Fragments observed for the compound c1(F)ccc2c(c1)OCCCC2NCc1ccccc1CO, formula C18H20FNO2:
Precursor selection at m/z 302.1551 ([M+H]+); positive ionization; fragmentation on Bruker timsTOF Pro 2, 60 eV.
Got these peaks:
165.0707:5 150.0479:10 149.0397:4 146.0531:3 137.0764:6 127.0542:3 125.0400:74 117.0698:7 115.0545:13 109.0452:100 97.0451:12 95.0292:4 93.0701:5 91.0544:10 83.0294:6 77.0389:12
